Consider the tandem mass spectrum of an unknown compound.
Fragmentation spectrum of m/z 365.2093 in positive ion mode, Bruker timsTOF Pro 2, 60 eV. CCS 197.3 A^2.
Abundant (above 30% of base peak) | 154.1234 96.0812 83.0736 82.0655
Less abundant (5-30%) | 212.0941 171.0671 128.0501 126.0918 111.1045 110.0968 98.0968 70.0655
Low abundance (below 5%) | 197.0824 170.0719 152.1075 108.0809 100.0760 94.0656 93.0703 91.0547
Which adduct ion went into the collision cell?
[M+H]+
Give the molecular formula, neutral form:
C20H24N6O
Which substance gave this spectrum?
1-(oxolan-3-yl)-N-{5-phenyl-[1,2,4]triazolo[1,5-a]pyrimidin-7-yl}piperidin-4-amine
Structural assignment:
c1ccc(-c2cc(NC3CCN(C4CCOC4)CC3)n3ncnc3n2)cc1
